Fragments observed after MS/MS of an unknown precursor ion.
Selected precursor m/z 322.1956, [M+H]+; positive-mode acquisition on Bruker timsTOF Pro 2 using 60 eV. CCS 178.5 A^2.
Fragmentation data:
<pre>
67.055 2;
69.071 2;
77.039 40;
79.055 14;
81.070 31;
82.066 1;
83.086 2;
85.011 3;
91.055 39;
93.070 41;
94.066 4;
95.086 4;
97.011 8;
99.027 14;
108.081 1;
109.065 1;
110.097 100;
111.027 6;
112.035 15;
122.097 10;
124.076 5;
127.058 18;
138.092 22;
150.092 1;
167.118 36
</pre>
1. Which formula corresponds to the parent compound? C17H27N3OS
2. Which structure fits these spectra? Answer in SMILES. Cc1nc(CN2CC3CCCC3(C(N)=O)C2)sc1C(C)(C)C
3. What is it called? rac-(3aR,6aR)-2-[(5-tert-butyl-4-methyl-1,3-thiazol-2-yl)methyl]-octahydrocyclopenta[c]pyrrole-3a-carboxamide
